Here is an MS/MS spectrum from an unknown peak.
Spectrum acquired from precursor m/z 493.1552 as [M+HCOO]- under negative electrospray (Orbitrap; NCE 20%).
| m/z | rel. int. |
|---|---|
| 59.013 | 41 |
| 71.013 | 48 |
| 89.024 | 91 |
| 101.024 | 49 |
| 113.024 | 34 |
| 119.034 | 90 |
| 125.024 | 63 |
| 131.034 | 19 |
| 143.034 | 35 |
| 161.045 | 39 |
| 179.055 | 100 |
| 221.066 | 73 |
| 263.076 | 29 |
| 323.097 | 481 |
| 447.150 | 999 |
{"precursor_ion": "C20H29O14-", "fragments": "447.150 C19H27O12-, 323.097 C12H19O10-, 221.066 C8H13O7-, 179.055 C6H11O6-, 125.024 C6H5O3-, 119.034 C4H7O4-, 101.024 C4H5O3-, 89.024 C3H5O3-", "diagnostic_ions": "59.013 = acetate or sugar cross-ring ion", "formula": "C19H28O12", "rdbe": "6", "groups": "phenol, alcohol, glycoside, benzene ring", "name": "Orcinol gentiobioside", "smiles": "Cc1cc(O)cc(OC2OC(COC3OC(CO)C(O)C(O)C3O)C(O)C(O)C2O)c1", "main_genus": "Curculigo"}
